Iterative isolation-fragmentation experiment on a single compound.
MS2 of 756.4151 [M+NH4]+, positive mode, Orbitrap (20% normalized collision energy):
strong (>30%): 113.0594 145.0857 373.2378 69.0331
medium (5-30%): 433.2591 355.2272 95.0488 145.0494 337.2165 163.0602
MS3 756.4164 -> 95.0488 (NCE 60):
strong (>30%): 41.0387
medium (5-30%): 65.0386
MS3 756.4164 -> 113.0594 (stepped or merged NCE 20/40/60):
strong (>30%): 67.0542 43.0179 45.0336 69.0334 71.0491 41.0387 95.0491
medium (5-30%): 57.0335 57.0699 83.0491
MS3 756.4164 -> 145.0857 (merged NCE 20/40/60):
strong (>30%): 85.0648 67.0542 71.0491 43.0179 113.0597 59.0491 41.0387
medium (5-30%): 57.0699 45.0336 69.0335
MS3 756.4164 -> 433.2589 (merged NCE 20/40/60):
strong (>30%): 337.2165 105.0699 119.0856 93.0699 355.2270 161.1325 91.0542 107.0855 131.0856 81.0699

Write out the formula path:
C38H62NO14+ -(C32H55NO13)-> C6H7O+
C38H62NO14+ -(C32H53NO12)-> C6H9O2+
C38H62NO14+ -(C31H49NO11)-> C7H13O3+
C38H62NO14+ -(C13H25NO8)-> C25H37O6+
formula: C38H58O14
class: Lipids and lipid-like molecules > Steroids and steroid derivatives > Steroid lactones
np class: Terpenoids / Steroids / Cardenolides
name: Urechitoxin
smiles: C1(OC(C)=O)CC2(O)C3CCC4CC(OC5CC(OC)C(OC6OC(CO)C(O)C(O)C6O)C(C)O5)CCC4(C)C3CCC2(C)C1C1=CC(=O)OC1
reported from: Pentalinon luteum, Nerium oleander
